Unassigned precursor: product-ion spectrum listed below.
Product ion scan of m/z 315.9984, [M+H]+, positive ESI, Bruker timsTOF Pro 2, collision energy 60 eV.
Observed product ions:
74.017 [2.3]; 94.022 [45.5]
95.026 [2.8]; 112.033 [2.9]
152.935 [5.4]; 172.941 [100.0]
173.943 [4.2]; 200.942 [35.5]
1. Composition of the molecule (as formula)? C12H11BrFNO3
2. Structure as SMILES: O=C(O)CN(C(=O)c1cc(F)ccc1Br)C1CC1
